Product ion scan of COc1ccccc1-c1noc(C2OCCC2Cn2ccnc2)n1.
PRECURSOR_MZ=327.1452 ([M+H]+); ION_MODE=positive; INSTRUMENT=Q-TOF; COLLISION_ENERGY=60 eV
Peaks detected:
(77.0386 72)(C6H5+) (92.0257 26) (92.0496 21)(C6H6N+) (93.0333 44)(C6H5O+) (120.0450 100)(C7H6NO+) (134.0478 23)(C7H6N2O+) (146.0481 20)(C8H6N2O+) (160.0275 16)(C8H4N2O2+)
